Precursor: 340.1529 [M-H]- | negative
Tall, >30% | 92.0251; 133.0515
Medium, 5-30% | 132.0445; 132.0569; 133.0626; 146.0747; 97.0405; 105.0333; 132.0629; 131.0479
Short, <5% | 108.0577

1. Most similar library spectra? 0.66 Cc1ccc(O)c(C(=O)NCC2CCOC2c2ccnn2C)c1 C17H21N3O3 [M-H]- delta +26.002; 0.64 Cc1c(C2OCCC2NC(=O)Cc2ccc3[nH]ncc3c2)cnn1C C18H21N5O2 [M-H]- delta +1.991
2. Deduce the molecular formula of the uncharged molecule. C16H19N7O2
3. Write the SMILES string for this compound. Cn1c(N2CCC(Nc3nccn4nccc34)C2)cc(=O)n(C)c1=O
4. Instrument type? Bruker timsTOF Pro 2
5. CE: 60 eV
6. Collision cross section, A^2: 185.6
